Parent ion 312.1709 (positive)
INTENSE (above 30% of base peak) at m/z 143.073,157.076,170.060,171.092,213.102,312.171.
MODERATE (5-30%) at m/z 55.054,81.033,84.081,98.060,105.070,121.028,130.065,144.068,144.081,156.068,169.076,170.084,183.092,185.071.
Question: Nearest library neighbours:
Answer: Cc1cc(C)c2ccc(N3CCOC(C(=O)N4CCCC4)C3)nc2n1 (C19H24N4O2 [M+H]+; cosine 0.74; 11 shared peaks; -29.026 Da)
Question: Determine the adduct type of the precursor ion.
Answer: [M+H]+
Question: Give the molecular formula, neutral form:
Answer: C18H21N3O2
Question: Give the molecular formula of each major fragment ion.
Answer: 213.102 C13H13N2O+; 171.092 C11H11N2+; 157.076 C10H9N2+
Question: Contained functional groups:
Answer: amide; benzene ring; pyridine; morpholine; pyrrolidine
Question: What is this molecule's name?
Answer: 4-[2-(pyrrolidine-1-carbonyl)morpholin-4-yl]quinoline
Question: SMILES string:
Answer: O=C(C1CN(c2ccnc3ccccc23)CCO1)N1CCCC1
Question: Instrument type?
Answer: Orbitrap ID-X
Question: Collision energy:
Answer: 60% (normalized)
